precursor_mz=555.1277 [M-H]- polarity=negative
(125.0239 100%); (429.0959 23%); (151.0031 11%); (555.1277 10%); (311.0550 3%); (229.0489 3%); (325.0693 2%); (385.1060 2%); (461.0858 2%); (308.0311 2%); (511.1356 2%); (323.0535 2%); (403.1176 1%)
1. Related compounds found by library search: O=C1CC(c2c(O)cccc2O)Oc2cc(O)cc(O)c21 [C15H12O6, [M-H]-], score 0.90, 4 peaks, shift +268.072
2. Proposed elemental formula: C31H24O10
3. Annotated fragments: 429.0959 C25H17O7-, 311.0550 C17H11O6-, 151.0031 C7H3O4-, 125.0239 C6H5O3-
4. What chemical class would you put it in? Biflavonoids and polyflavonoids
5. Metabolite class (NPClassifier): Shikimates and Phenylpropanoids > Flavonoids > Flavanones
6. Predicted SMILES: Oc1cc(O)cc2c1C(=O)C(C1C(=O)c3c(O)cc(O)cc3OC1c1ccc(O)cc1)C(c1ccc(OC)cc1)O2
7. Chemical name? Sikokianin C
8. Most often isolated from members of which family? Thymelaeaceae
9. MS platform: Orbitrap ID-X
10. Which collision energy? NCE 20
